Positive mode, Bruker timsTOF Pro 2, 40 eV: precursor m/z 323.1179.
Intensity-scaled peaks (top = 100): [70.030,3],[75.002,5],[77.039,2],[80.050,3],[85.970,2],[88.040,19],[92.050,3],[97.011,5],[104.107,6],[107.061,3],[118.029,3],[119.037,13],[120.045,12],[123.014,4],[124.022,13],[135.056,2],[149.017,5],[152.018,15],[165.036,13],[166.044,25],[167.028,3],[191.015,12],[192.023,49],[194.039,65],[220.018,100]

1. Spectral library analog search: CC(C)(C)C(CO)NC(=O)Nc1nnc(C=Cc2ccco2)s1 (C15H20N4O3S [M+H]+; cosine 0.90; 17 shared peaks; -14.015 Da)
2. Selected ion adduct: [M+H]+
3. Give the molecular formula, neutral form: C14H18N4O3S
4. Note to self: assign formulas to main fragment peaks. 220.018 C9H6N3O2S+, 194.039 C8H8N3OS+, 192.023 C8H6N3OS+
5. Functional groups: alcohol, urea, furan
6. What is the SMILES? CC(C)N(CCO)C(=O)Nc1nnc(C=Cc2ccco2)s1
7. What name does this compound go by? 1-{5-[2-(furan-2-yl)ethenyl]-1,3,4-thiadiazol-2-yl}-3-(2-hydroxyethyl)-3-(propan-2-yl)urea
